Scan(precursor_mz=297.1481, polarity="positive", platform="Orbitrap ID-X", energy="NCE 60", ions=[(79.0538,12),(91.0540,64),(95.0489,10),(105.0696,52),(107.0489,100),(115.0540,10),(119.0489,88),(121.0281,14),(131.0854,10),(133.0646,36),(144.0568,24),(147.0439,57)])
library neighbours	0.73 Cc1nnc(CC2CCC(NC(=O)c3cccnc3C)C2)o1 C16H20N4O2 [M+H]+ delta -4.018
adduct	[M+H]+
neutral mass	296.1412
formula	C19H20O3
diagnostic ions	147.0439 = coumaroyl acylium; 107.0489 = hydroxybenzyl; 91.0540 = benzyl/tropylium
class	Phenylpropanoids and polyketides > Diarylheptanoids > Linear diarylheptanoids
smiles	O=C(C=Cc1ccc(O)cc1)CCCCc1ccc(O)cc1
